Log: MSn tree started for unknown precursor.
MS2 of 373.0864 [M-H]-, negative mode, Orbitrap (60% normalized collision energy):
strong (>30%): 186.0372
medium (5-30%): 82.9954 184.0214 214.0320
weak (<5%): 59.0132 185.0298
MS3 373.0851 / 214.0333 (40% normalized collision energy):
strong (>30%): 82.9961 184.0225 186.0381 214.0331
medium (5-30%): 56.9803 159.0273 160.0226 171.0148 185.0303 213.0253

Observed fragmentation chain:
C18H17N2O5S-, minus C6H9NO4 gives C12H8NOS-
FORMULA: C18H18N2O5S
SMILES: O=C(C1=C(O)C(=O)N(CCOCCO)C1c1ccccn1)c1cccs1
